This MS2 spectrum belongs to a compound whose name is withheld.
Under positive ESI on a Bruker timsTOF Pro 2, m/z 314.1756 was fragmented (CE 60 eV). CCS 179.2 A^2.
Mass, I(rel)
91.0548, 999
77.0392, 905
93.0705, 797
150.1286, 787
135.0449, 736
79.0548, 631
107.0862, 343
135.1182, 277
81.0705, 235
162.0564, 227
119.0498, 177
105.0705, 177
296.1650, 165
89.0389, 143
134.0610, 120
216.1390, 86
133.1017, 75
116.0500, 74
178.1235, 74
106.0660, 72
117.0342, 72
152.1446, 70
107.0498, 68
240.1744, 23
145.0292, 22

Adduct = [M+H]+
Neutral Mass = 313.1678
Precursor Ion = C19H24NO3+
Formula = C19H23NO3
Smiles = O=C(O)c1cccc(CC(=O)N2CC3CC4CC(C3)CC2C4)c1
